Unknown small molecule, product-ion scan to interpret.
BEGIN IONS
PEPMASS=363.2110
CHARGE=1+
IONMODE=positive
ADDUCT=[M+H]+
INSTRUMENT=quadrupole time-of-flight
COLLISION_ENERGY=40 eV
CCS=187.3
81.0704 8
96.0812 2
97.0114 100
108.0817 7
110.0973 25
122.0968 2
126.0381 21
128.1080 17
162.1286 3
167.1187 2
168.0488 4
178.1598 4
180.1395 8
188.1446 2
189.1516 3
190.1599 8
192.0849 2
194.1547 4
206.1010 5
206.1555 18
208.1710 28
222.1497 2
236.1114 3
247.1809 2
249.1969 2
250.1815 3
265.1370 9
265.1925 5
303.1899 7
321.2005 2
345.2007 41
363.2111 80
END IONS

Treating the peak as [M+H]+ leaves a neutral of 363.2110 - 1.0073 = 362.2037 Da.
For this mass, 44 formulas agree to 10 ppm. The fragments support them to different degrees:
C17H31FN2O3S -0.6 ppm, 94%
C20H30N2O2S +2.6 ppm, 100%
C15H31ClN6S +4.9 ppm, 73%
C13H27FN8OS +6.8 ppm, 100%
C15H28F2N6S -7.5 ppm, 77%
Tie-break: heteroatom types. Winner C20H30N2O2S (+2.6 ppm, RDBE 7); runner-up C13H27FN8OS needs more element kinds.
Going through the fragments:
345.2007 C20H29N2OS+, loss of water (H2O)
265.1370 C14H21N2OS+, loss of C6H10O
208.1710 C13H22NO+, loss of C7H9NOS
206.1555 C13H20NO+, loss of C7H11NOS
128.1080 C7H14NO+, loss of C13H17NOS
126.0381 C6H8NS+, loss of C14H23NO2
110.0973 C7H12N+, loss of C13H19NO2S
97.0114 C5H5S+, loss of C15H26N2O2
81.0704 C6H9+, loss of C14H22N2O2S
Annotated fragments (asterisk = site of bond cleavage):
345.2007 *C1CCCCC1N1CCC2(CC1)CC2N(Cc1ccsc1)C(C)=O
265.1370 *N1CCC2(CC1)CC2N(Cc1ccsc1)C(C)=O
208.1710 *C1CC12CCN(C1CCCCC1O)CC2
206.1555 *C1CC12CCN(C1CCCCC1O)CC2
Formula C20H30N2O2S - structure CC(=O)N(Cc1ccsc1)C1CC12CCN(C1CCCCC1O)CC2.
